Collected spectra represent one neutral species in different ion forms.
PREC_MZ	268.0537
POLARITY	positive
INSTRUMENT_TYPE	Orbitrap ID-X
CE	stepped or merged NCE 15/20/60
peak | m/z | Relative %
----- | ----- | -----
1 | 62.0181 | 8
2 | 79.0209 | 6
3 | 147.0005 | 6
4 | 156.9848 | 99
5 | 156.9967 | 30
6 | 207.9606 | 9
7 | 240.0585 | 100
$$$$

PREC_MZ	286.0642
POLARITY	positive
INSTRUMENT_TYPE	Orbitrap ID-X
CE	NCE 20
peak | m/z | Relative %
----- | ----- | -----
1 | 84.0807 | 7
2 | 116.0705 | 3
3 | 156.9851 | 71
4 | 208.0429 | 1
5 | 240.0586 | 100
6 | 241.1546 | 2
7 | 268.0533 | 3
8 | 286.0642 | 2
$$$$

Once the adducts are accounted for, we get 285.0570 from 268.0537 as [M+H-H2O]+, 285.0569 from 286.0642 as [M+H]+.
FORMULA	C13H13ClFNO3
FRAGMENTS	from the [M+H]+ precursor, 268.0533 C13H12ClFNO2+; 240.0586 C12H12ClFNO+; 156.9851 C7H3ClFO+; 84.0807 C5H10N+
SMILES	O=C(NC1(C(=O)O)CCCC1)c1cccc(F)c1Cl
